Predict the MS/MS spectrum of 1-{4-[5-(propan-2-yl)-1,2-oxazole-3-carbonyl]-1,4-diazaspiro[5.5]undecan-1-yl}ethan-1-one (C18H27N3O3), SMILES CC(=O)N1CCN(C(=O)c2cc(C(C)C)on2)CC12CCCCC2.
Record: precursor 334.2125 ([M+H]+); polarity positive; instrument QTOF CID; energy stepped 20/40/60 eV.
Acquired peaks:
137.0716 (206), 138.0557 (239), 180.1138 (325), 181.0979 (999), 198.1241 (353), 240.1347 (619), 249.1600 (224), 334.2126 (289)
Ion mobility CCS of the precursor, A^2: 182.0
